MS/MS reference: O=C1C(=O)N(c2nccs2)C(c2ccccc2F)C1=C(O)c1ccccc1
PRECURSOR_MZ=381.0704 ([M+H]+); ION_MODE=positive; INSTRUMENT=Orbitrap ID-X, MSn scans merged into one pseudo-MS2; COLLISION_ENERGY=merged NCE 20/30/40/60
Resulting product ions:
105.033/100|253.066/40|51.023/39|77.038/36|165.070/32|185.076/30|239.027/26|381.070/26
